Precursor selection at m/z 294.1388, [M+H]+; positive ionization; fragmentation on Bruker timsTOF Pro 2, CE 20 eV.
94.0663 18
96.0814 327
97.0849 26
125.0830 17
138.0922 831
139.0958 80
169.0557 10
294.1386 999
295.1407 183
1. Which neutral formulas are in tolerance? C13H19N5OS (+1.7 ppm), C10H17F2N5O3 (+5.4 ppm), C14H20N3O2P (+7.5 ppm); 22 CHNOPSFCl formulas within 10 ppm
2. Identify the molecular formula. C13H19N5OS
3. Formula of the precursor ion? C13H20N5OS+
4. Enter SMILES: CC(C)(C)c1cnc(CSc2nnc(N)n2C2CC2)o1
